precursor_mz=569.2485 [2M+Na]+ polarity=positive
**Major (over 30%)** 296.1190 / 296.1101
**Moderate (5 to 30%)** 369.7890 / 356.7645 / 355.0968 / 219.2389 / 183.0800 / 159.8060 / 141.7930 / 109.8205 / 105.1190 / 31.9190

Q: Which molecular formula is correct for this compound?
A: C12H17F2N3O2
Q: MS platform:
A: Bruker timsTOF Pro 2
Q: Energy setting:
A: 40 eV
Q: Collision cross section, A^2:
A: 212.2
